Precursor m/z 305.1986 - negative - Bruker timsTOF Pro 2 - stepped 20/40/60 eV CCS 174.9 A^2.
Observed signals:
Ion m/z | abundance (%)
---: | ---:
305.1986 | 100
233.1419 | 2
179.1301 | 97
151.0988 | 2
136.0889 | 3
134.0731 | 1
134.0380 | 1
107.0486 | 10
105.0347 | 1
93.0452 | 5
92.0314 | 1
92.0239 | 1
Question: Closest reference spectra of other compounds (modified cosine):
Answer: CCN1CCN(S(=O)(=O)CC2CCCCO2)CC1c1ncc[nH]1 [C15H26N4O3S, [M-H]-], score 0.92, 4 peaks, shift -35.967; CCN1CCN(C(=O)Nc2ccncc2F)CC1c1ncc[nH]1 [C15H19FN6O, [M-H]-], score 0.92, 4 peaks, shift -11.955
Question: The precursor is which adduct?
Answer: [M-H]-
Question: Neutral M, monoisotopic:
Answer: 306.2056
Question: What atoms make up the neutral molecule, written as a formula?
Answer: C16H26N4O2
Question: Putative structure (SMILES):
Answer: CCN1CCN(C(=O)C(C)OCC2CC2)CC1c1ncc[nH]1
